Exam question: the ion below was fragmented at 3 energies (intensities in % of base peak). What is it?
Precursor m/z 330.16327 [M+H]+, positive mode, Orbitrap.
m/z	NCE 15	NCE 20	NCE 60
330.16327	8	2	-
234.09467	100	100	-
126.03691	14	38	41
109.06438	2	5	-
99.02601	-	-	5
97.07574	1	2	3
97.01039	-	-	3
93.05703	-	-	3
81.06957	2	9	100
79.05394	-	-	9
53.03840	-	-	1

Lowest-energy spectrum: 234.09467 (C13H16NOS+) on top. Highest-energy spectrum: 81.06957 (C6H9+) on top.
Elemental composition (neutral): C18H23N3OS
SMILES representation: Cc1cc(C)n(C(CNC(=O)C2CC=CCC2)c2cccs2)n1
